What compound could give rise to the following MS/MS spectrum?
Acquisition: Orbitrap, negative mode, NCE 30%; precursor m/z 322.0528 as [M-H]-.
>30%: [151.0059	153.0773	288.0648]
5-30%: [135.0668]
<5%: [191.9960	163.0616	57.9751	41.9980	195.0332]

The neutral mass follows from [M-H]- as 322.0528 + 1.0073 = 323.0601 Da.
formula_candidates=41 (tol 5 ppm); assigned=C13H14ClN5OS; error=-2.1 ppm; rdbe=9
Fragment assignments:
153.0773 C6H9N4O-, loss of C7H4ClNS
135.0668 C6H7N4-, loss of C7H6ClNOS
57.9751 CNS-, loss of C12H13ClN4O
Explained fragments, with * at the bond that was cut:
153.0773 *NNC(=O)c1cn(C)nc1C
Annotation: Cc1nn(C)cc1C(=O)NNC(=S)Nc1ccc(Cl)cc1, C13H14ClN5OS
